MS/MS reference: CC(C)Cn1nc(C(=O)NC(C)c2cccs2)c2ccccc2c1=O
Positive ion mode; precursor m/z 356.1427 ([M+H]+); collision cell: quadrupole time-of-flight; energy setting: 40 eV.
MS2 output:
77.0386 / 4% (C6H5+)
111.0266 / 100% (C6H7S+)
113.0225 / 5%
130.0292 / 17% (C8H4NO+)
145.0400 / 12% (C8H5N2O+)
147.0553 / 6% (C8H7N2O+)
173.0350 / 22% (C9H5N2O2+)
190.0617 / 26% (C9H8N3O2+)
216.0768 / 5% (C11H10N3O2+)
